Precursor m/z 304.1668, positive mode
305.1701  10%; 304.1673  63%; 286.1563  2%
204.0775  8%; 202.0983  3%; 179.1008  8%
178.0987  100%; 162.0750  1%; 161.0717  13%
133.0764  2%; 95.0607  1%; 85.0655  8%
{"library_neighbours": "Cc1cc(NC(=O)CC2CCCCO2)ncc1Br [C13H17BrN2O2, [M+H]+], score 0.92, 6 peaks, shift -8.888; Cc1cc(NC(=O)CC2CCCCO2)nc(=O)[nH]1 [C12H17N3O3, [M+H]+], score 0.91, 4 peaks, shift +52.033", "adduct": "[M+H]+", "candidate_formulas": "C8H23ClFN7O2 (+3.1 ppm), C10H23F2N3O5 (-3.5 ppm), C16H21N3O3 (+4.1 ppm), C14H18FN7 (-4.1 ppm), C12H25F3NO2P (+6.7 ppm); 22 CHNOPSFCl formulas within 10 ppm", "formula": "C16H21N3O3", "rdbe": "8", "smiles": "O=C(CC1CCCCO1)Nc1ccc(N2CCCC2=O)cn1", "instrument": "Bruker timsTOF Pro 2", "collision_energy": "20/40/60 eV combined"}
